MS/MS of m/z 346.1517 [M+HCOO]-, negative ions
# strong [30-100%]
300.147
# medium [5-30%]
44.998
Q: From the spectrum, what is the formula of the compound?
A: C15H19N5O2
Q: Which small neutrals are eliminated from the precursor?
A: CH2O2 (formic acid from the adduct) to 300.147
Q: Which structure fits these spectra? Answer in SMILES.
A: Cc1nnccc1C(=O)NCC1(c2cnn(C)c2)CCCO1
Q: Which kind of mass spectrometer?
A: Orbitrap ID-X
Q: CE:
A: NCE 15%
